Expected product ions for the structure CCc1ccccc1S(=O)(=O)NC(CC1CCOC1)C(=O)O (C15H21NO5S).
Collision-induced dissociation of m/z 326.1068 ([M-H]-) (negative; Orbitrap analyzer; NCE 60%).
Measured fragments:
m/z (Th) | intensity | ion
63.9619 | 100 | O2S-
64.9697 | 7 | HO2S-
78.9727 | 10 | HNO2S-
79.9807 | 6 | H2NO2S-
121.0653 | 8 | 
169.0321 | 46 | C8H9O2S-
183.0113 | 13 | 
184.0430 | 59 | C8H10NO2S-
